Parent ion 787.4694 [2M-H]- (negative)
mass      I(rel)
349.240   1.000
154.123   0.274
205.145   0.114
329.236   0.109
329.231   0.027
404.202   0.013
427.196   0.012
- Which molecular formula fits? C20H31FN4O3
- Double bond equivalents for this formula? 7
- Any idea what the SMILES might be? CN(CC1CC(F)CN1Cc1nccn1C)C(=O)C1(C(=O)O)CCCCCC1
- Which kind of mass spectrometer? Bruker timsTOF Pro 2
- Energy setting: 40 eV
- CCS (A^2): 276.7
